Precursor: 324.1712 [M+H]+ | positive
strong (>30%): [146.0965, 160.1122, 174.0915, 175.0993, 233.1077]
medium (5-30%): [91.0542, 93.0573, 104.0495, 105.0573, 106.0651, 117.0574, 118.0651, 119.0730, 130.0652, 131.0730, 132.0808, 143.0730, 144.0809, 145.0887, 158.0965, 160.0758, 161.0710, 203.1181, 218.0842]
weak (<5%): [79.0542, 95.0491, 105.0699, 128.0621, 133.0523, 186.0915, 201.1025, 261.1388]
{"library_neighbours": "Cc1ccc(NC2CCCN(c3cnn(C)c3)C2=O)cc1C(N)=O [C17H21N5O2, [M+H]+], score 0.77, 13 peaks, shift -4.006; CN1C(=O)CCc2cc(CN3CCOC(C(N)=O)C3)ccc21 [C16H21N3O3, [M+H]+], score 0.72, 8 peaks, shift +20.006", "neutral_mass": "323.1634", "formula": "C19H21N3O2", "smiles": "Cc1ccc(NC2CCCN(c3ccccc3)C2=O)cc1C(N)=O", "instrument": "Orbitrap ID-X", "collision_energy": "NCE 60"}
